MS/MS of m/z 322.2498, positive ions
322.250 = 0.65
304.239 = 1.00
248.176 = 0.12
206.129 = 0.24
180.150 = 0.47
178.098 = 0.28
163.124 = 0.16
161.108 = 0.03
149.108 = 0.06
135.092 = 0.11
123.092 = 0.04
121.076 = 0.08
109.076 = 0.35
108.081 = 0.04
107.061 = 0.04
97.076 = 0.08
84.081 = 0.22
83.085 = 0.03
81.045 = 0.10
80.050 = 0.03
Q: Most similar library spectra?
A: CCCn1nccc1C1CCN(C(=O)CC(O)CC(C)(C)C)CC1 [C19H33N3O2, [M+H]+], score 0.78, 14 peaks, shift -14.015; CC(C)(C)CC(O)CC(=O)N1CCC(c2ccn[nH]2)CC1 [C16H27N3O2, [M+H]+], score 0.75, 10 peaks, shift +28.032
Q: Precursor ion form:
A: [M+H]+
Q: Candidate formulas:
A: C16H36NO3P (-2.4 ppm), C18H31N3O2 (+2.8 ppm), C17H36ClNO2 (-2.9 ppm), C15H35N3O2S (-7.7 ppm), C13H29F2N7 (-8.5 ppm); 10 CHNOPSFCl formulas within 10 ppm
Q: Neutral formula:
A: C18H31N3O2
Q: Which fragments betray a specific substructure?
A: 84.081 = tetrahydropyridinium (piperidine type)
Q: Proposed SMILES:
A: CCn1cc(C2CCN(C(=O)CC(O)CC(C)(C)C)CC2)cn1
Q: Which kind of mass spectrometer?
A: Bruker timsTOF Pro 2
Q: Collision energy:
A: 20/40/60 eV combined
Q: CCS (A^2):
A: 189.3
